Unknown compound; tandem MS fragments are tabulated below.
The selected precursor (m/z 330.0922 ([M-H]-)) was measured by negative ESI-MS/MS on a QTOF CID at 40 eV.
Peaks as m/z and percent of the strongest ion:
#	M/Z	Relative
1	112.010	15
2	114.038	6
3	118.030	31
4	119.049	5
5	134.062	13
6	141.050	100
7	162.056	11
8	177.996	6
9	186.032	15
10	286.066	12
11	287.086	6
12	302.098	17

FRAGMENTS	302.098 C15H16N3O2S-; 286.066 C14H12N3O2S-; 162.056 C9H8NO2-; 141.050 C6H9N2S-; 134.062 C8H8NO-; 118.030 C7H4NO-; 114.038 C5H8NS-; 112.010 C4H4N2S-
NEUTRAL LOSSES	CO (carbon monoxide) to 302.098
FORMULA	C16H17N3O3S
RDBE	10
SMILES	CCc1nc(NC(=O)c2cccc3c2OC(C)C(=O)N3)sc1C
